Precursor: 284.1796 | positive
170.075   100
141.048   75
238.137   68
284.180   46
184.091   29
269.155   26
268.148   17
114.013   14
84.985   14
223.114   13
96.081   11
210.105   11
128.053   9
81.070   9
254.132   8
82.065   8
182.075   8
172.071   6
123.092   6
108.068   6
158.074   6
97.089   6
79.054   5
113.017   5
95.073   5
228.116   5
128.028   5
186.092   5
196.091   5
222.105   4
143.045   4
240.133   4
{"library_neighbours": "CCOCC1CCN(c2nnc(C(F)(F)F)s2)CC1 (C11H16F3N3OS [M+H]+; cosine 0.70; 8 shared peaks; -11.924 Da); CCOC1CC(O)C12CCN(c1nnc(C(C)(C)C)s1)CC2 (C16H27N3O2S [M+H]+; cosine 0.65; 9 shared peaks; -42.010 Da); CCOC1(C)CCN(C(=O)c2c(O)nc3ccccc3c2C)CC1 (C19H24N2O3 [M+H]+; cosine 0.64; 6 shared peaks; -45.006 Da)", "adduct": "[M+H]+", "formula": "C14H25N3OS", "smiles": "CCOCC1CCN(c2nnc(C(C)(C)C)s2)CC1", "instrument": "Bruker timsTOF Pro 2", "collision_energy": "40 eV", "ccs": "171.3"}
